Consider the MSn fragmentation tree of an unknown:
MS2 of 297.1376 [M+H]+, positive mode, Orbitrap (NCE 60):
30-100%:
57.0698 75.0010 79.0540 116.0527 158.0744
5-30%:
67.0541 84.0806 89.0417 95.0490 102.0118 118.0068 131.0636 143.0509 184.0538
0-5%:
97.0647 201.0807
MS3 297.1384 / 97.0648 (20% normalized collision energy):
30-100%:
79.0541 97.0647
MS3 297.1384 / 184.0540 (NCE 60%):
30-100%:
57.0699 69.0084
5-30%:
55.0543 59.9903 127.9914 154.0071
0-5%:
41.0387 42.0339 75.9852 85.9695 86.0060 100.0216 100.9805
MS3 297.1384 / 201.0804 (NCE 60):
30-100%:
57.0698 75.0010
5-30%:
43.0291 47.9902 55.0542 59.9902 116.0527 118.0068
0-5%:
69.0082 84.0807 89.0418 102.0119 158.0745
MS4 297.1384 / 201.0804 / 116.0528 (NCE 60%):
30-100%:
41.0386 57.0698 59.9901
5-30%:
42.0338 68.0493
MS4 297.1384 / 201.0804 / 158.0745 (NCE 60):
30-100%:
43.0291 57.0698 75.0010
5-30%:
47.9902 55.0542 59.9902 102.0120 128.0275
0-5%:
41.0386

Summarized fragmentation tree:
C13H21N4O2S+, minus C7H12N4OS gives C6H9O+
C13H21N4O2S+, minus C6H11NO gives C7H10N3OS+
C13H21N4O2S+, minus C6H8O gives C7H13N4OS+, minus CHNO gives C6H12N3S+
- Neutral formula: C13H20N4O2S
- Structure, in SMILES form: CC(C)(C)c1nsc(NC(=O)NC2C=CC(CO)C2)n1
